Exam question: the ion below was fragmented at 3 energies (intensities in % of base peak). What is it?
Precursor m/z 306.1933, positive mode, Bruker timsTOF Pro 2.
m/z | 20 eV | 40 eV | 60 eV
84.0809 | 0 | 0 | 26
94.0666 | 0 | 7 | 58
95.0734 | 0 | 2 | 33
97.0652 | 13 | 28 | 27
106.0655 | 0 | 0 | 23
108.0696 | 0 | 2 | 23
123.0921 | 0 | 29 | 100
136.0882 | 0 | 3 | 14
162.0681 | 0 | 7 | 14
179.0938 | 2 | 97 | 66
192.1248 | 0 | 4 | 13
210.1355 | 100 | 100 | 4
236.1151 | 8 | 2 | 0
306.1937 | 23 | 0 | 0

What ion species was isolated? [M+H]+. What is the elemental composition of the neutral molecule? C15H23N5O2. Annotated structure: CNC(=O)c1nc(C2CCN(C(=O)C3CC3(C)C)CC2)n[nH]1.
